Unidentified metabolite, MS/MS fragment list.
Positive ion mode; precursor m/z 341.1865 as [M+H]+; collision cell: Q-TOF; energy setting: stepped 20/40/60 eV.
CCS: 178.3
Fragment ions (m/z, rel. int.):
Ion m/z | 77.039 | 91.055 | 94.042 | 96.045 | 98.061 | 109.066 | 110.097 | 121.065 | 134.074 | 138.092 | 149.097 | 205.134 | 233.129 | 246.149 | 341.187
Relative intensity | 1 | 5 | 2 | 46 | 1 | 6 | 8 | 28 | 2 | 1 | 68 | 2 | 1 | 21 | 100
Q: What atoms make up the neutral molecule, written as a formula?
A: C20H24N2O3
Q: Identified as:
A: 2-(4-methoxyphenyl)-2-methyl-1-[3-(pyridin-3-yloxy)pyrrolidin-1-yl]propan-1-one
Q: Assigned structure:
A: COc1ccc(C(C)(C)C(=O)N2CCC(Oc3cccnc3)C2)cc1
